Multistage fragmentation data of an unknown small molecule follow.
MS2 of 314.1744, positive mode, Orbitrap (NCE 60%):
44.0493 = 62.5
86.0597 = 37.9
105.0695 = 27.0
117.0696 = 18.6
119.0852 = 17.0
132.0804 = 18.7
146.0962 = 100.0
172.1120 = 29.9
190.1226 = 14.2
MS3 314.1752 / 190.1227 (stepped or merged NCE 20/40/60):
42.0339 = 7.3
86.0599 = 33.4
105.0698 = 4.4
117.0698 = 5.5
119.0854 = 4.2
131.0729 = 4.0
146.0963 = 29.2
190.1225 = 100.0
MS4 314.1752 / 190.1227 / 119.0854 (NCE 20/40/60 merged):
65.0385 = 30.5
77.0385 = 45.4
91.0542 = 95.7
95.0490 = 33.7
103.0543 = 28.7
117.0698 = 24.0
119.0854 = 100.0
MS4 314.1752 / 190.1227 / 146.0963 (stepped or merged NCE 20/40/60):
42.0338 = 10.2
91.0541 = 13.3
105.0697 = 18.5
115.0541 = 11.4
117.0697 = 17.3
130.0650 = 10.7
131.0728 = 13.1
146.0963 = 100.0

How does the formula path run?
C19H24NO3+, minus C7H8O2 gives C12H16NO+, minus C3H5NO gives C9H11+
C19H24NO3+, minus C7H8O2 gives C12H16NO+, minus C2H4O gives C10H12N+
What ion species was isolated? [M+H]+. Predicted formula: C19H23NO3. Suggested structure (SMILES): COc1cccc(OCC(O)CN2CCc3ccccc3C2)c1.
